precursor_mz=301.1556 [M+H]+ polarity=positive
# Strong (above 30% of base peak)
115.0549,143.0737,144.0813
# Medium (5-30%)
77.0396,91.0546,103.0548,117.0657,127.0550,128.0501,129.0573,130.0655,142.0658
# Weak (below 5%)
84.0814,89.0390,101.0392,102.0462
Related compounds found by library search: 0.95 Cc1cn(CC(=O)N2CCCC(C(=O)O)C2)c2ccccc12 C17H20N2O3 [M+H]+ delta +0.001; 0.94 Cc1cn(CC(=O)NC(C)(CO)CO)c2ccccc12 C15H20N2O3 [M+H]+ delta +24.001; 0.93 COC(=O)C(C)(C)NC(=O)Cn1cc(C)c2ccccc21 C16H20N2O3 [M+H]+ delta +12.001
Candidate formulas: C15H25O4P (-2.4 ppm), C17H20N2O3 (+3.1 ppm), C11H21N6O2P (+6.5 ppm), C12H26F2N2S2 (-7.4 ppm); 32 CHNOPSFCl formulas within 10 ppm
Elemental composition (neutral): C17H20N2O3
Annotate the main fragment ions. 144.0813 C10H10N+; 143.0737 C10H9N+; 130.0655 C9H8N+; 129.0573 C9H7N+; 128.0501 C9H6N+; 127.0550 C10H7+; 115.0549 C9H7+; 77.0396 C6H5+
Informative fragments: 130.0655 = indolylmethyl (quinolinium); 77.0396 = phenyl
Structure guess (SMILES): Cc1cn(CC(=O)N2CCC(C)(C(=O)O)C2)c2ccccc12
Which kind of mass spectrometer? Bruker timsTOF Pro 2
Which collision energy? 60 eV
CCS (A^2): 170.8
